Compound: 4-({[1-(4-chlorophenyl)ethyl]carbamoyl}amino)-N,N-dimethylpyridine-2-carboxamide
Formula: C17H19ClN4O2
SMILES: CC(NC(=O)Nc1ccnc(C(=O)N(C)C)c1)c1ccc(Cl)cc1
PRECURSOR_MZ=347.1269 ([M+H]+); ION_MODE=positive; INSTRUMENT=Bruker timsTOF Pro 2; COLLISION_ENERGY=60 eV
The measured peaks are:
93.045 <1.00> <C5H5N2+>
119.024 <0.24> <C6H3N2O+>
103.055 <0.07> <C8H7+>
139.031 <0.06> <C8H8Cl+>
91.029 <0.02> <C5H3N2+>
121.040 <0.02> <C6H5N2O+>
111.055 <0.02>
